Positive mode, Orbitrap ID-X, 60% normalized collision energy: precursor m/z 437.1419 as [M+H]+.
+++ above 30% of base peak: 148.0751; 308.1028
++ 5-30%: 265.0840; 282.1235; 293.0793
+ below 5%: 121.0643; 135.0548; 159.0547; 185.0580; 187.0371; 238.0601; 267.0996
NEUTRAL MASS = 436.1347
CANDIDATE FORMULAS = C23H18F2N4O3 (-0.2 ppm), C17H25F5O5S (+0.8 ppm), C27H21N2O2P (+1.3 ppm), C15H31ClFN2O5PS (-4.0 ppm), C17H23ClF2N4O5 (+4.9 ppm); 128 CHNOPSFCl formulas within 5 ppm
FORMULA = C23H18F2N4O3
PRECURSOR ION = C23H19F2N4O3+
SMILES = COc1ccc(-n2c(C)nc3ccc(NC(=O)Nc4cc(F)ccc4F)cc3c2=O)cc1
